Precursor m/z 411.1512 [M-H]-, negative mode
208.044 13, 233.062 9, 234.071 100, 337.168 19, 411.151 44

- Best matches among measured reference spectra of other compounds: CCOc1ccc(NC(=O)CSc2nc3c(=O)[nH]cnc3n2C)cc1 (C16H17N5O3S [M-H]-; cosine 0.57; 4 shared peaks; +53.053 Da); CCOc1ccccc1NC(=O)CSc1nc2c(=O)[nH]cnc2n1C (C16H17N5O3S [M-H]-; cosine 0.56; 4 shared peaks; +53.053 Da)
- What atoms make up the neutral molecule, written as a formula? C21H24N4O3S
- Peak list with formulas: 234.071 C11H12N3OS-, 208.044 C10H10NO2S-
- What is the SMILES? CCOc1ccc(NC(=O)CSc2nnc(Cc3ccc(OC)cc3)n2C)cc1
- Which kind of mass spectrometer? Orbitrap ID-X
- CE: NCE 20%
